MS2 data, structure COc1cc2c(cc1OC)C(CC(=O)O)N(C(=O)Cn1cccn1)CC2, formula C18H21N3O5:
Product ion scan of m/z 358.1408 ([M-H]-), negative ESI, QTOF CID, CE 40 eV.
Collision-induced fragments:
    146.0362,3 <C7H4N3O->
    147.0447,88 <C9H7O2->
    162.0689,100 <C8H8N3O->
    177.0916,9 <C11H13O2->
    250.1098,18 <C13H16NO4->
    314.1528,4 <C17H20N3O3->
Ion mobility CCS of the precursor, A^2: 186.9
